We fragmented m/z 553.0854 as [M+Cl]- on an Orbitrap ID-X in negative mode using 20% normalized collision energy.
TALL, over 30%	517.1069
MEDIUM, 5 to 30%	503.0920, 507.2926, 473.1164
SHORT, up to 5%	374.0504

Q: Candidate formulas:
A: C17H24Cl2F4N8S (+0.4 ppm), C27H20ClFN4O4 (+0.6 ppm), C21H23F4N4O3PS (-0.9 ppm), C27H23ClN4O3S (-3.7 ppm); 298 CHNOPSFCl formulas within 5 ppm
Q: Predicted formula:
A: C27H20ClFN4O4
Q: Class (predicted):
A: Organoheterocyclic compounds > Benzazepines
Q: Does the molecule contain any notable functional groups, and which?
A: carboxylic acid; methoxy; aniline nitrogen; benzene ring; pyrimidine; aryl fluoride; aryl chloride
Q: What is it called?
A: Alisertib
Q: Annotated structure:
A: COc1cc(Nc2ncc3c(n2)-c2ccc(Cl)cc2C(c2c(F)cccc2OC)=NC3)ccc1C(=O)O
